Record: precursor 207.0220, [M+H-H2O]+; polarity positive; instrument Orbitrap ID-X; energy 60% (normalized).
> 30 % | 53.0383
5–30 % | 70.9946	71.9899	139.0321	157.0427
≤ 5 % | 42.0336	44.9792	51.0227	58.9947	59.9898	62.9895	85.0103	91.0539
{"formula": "C9H8N2O3S", "rdbe": "7", "smiles": "Cc1sc2ncc(C(=O)O)c(=O)n2c1C"}
